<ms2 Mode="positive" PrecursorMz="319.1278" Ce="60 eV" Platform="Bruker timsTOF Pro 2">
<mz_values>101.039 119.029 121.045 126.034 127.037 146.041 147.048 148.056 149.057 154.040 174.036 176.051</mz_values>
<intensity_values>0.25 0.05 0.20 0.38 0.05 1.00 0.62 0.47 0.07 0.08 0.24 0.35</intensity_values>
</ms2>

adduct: [M+H]+
formula: C17H19FN2OS
smiles: C1CC(CSC)CN(C(=O)c2ccc(F)c3ccncc23)C1
name: 5-fluoro-8-{3-[(methylsulfanyl)methyl]piperidine-1-carbonyl}isoquinoline
